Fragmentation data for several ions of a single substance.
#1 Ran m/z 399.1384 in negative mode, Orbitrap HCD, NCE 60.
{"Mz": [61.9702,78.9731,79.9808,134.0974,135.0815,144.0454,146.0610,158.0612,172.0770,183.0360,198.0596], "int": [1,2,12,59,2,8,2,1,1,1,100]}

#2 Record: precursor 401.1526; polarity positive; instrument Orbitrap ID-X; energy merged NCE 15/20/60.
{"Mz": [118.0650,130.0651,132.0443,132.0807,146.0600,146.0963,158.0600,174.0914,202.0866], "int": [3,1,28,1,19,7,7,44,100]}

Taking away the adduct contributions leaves 400.1457 from 399.1384 as [M-H]-; 400.1453 from 401.1526 as [M+H]+.
1. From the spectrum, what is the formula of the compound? C21H24N2O4S
2. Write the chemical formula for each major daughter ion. from the [M-H]- precursor, 198.0596 C9H12NO2S-, 144.0454 C9H6NO-, 134.0974 C9H12N-, 79.9808 H2NO2S-
3. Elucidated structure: N(C(=O)CCC1Cc2ccccc2NC1=O)S(=O)(=O)c1cccc(C(C)C)c1
